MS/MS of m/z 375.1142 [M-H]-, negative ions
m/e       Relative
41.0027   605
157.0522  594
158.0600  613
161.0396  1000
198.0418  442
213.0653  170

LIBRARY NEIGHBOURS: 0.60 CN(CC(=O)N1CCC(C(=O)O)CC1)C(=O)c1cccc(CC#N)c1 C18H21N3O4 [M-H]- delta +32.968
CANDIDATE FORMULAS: C17H18ClFN6O (0.0 ppm), C16H18FN6O2P (+0.5 ppm), C14H27ClFO6P (-0.8 ppm), C22H17FN2O3 (-2.2 ppm), C20H17ClN6 (+3.1 ppm); 67 CHNOPSFCl formulas within 5 ppm
FORMULA: C22H17FN2O3
SMILES: c12ccccc1[nH]c(=O)cc2CN(C)C(=O)c1ccc(-c2ccc(F)cc2)o1
INSTRUMENT: Orbitrap ID-X
COLLISION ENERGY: NCE 60%
